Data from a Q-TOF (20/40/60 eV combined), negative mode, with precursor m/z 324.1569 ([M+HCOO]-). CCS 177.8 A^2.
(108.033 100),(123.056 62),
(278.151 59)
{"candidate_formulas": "C14H21N3O3 (+1.5 ppm), C12H26NO4P (-4.5 ppm), C9H22ClN7O (+4.5 ppm), C13H26ClNO3 (-5.1 ppm); 10 CHNOPSFCl formulas within 10 ppm", "formula": "C14H21N3O3", "precursor_ion": "C15H22N3O5-", "fragments": "278.151 C14H20N3O3-; 123.056 C6H7N2O-; 108.033 C5H4N2O-", "smiles": "CCC1(NC(=O)Nc2cccnc2OC)CCOCC1"}
